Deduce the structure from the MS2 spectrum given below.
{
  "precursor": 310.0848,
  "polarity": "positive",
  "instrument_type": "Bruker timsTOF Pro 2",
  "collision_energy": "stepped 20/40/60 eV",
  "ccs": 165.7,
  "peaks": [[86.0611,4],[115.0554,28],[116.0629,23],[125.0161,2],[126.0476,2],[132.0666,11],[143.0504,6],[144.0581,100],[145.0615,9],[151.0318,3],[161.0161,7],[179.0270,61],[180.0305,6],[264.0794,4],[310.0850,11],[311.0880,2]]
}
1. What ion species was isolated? [M+H]+
2. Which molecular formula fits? C15H16ClNO4
3. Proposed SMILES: O=C(O)C1CN(C(=O)C2CC2c2ccccc2Cl)CCO1
4. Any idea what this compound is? 4-[2-(2-chlorophenyl)cyclopropanecarbonyl]morpholine-2-carboxylic acid
